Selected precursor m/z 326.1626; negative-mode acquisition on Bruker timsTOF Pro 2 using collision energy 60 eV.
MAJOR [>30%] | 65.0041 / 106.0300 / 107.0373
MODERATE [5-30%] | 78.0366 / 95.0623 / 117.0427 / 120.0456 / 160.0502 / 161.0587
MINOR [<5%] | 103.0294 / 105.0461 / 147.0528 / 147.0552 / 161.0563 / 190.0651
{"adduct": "[M-H]-", "neutral_mass": "327.1695", "candidate_formulas": "C17H21N5O2 (+1.1 ppm), C11H27Cl2N7 (-1.9 ppm), C12H22ClN9 (+3.7 ppm), C13H27ClFN3O3 (-8.0 ppm); 30 CHNOPSFCl formulas within 10 ppm", "formula": "C17H21N5O2", "fragments": "160.0502 C8H6N3O-, 103.0294 C6H3N2-, 95.0623 C5H7N2-, 78.0366 C5H4N-, 65.0041 C4HO-", "rdbe": "10", "smiles": "Cc1cc(C(=O)NCCCn2nc(C)cc2C)c2c(C)noc2n1"}
